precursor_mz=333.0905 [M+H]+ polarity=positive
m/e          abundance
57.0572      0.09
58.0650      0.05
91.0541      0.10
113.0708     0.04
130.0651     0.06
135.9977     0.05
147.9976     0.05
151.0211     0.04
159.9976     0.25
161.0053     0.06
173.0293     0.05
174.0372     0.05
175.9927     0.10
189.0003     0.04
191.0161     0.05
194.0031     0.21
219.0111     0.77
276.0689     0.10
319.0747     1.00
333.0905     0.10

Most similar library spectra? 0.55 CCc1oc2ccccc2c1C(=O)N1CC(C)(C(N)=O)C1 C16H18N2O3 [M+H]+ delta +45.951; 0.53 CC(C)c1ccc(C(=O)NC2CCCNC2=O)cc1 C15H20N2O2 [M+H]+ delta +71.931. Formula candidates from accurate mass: C16H16N2O4S (+0.4 ppm), C14H18F2N2OS2 (+1.1 ppm), C11H14ClF5N4 (+1.5 ppm), C10H17N6O3PS (+3.5 ppm), C11H16F4N2O3S (+4.4 ppm); 46 CHNOPSFCl formulas within 5 ppm. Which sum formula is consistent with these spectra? C16H16N2O4S. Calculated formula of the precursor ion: C16H17N2O4S+. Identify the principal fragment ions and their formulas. 319.0747 C15H15N2O4S+; 276.0689 C14H14NO3S+; 219.0111 C11H7O3S+; 191.0161 C10H7O2S+; 175.9927 C9H4O2S+; 161.0053 C9H5OS+; 159.9976 C9H4OS+; 57.0572 C3H7N+. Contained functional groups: ester; amide; lactam; methoxy; benzene ring; piperazine; thiophene. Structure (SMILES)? COC(=O)c1cccc2sc(C(=O)N3CC(=O)NC(C)C3)cc12. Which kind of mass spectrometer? Orbitrap ID-X. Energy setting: merged NCE 15/20/60.
